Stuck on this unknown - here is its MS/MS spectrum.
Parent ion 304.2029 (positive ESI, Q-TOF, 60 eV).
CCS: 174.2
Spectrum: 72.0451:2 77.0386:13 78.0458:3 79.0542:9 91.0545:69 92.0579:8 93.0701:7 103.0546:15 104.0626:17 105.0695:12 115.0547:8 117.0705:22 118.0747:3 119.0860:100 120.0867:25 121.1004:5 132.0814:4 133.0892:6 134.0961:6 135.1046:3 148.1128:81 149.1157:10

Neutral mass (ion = [M+H]+): 304.2029 - 1.0073 = 303.1956 Da.
How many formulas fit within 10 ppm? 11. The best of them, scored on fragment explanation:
C10H25N9S +0.9 ppm, 71%
C17H25N3O2 +3.1 ppm, 82%
C10H22FN9O +8.2 ppm, 71%
C12H23F2N7 -8.8 ppm, 71%
Selected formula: C17H25N3O2 (error +3.1 ppm, RDBE 7).
Taking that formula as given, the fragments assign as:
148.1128 C10H14N+, loss of C7H12N2O2
119.0860 C9H11+, loss of C8H15N3O2
117.0705 C9H9+, loss of C8H17N3O2
104.0626 C8H8+, loss of C9H18N3O2
103.0546 C8H7+, loss of C9H19N3O2
Matched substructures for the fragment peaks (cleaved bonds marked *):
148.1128 *CNc1c(C)cc(C)cc1C
119.0860 *c1c(C)cc(C)cc1C
117.0705 *c1c(C)cc(C)cc1C
Best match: Cc1cc(C)c(NCC(=O)N(C)CC(=O)NC2CC2)c(C)c1 [C17H25N3O2]
